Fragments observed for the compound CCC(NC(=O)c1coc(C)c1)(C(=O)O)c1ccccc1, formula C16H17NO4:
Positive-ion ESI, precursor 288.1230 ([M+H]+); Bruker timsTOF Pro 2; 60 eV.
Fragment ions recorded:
above 30% of base peak: 109.0296,91.0553,79.0556
5-30%: 77.0402,115.0550,81.0347,117.0706,83.0504,107.0498,134.0978
below 5%: 104.0505,119.0737
Collision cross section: 163.8
